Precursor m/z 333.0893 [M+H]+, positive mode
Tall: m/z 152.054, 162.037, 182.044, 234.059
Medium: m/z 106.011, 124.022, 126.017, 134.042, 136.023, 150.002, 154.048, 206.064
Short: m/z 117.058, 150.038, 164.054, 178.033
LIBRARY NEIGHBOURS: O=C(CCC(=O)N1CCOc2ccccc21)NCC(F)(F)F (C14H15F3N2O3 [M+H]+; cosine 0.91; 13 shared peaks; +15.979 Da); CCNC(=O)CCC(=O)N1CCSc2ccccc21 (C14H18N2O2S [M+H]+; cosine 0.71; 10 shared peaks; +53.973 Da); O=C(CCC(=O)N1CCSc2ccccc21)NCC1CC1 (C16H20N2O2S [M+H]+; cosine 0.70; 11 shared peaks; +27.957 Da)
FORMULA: C14H15F3N2O2S
PRECURSOR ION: C14H16F3N2O2S+
SMILES: O=C(CCC(=O)N1CCSc2ccccc21)NCC(F)(F)F
INSTRUMENT: Bruker timsTOF Pro 2
COLLISION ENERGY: stepped 20/40/60 eV
CCS: 171.6
